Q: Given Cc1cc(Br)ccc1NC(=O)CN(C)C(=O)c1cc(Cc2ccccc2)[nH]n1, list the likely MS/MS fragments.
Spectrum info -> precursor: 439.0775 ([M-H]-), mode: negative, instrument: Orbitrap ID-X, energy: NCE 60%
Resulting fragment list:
- medium [5-30%]: 65.014 [C3HN2-], 81.045 [C4H5N2-], 120.020 [C5H2N3O-], 148.015, 157.076 [C10H9N2-], 172.064, 183.976 [C7H7BrN-], 184.063 [C11H8N2O-], 199.087 [C12H11N2O-], 255.013 [C10H12BrN2O-]
- strong [30-100%]: 78.918 [Br-], 239.069 [C13H9N3O2-]
